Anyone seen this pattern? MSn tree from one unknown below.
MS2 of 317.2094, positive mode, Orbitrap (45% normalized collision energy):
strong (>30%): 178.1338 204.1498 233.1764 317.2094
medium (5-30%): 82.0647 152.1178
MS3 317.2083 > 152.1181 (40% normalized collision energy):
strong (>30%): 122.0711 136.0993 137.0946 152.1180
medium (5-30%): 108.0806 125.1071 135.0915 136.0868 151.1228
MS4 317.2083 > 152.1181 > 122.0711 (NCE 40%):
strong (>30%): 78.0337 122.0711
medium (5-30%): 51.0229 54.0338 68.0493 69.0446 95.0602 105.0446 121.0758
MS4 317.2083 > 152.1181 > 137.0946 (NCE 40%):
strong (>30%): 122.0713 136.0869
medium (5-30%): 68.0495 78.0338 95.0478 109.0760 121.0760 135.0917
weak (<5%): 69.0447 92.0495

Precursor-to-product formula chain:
C16H25N6O+ -(C8H11N3O)-> C8H14N3+ -(C2H6)-> C6H8N3+
C16H25N6O+ -(C8H11N3O)-> C8H14N3+ -(CH3)-> C7H11N3+
adduct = [M+H]+
formula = C16H24N6O
smiles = Cc1noc(CN2CCN(c3cc(C(C)(C)C)ncn3)CC2)n1
